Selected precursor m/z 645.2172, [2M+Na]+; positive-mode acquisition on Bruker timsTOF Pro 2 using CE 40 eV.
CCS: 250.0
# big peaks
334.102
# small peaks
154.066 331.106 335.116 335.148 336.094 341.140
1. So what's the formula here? C14H21N3OS2
2. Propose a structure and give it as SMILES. CSC1CCC(NC(=O)NCc2csc(C3CC3)n2)C1
